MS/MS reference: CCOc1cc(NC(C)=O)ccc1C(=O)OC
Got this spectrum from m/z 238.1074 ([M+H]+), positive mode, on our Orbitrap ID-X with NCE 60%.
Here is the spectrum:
# > 30 %
136.039
# 5–30 %
80.049 108.044 136.076 137.023 146.060 164.071
# ≤ 5 %
91.054
